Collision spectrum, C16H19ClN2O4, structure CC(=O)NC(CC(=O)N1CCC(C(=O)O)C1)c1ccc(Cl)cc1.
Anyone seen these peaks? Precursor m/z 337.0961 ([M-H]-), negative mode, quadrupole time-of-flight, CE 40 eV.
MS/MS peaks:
above 30% of base peak: 114.0556 [C5H8NO2-] / 180.0223 [C9H7ClNO-] / 234.0691 [C13H13ClNO-]
5-30%: 137.0166 [C8H6Cl-] / 165.0114 [C9H6ClO-] / 193.0302 / 278.0584 [C14H13ClNO3-]
below 5%: 112.0762 [C6H10NO-] / 164.0048 [C9H5ClO-]
CCS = 178.7
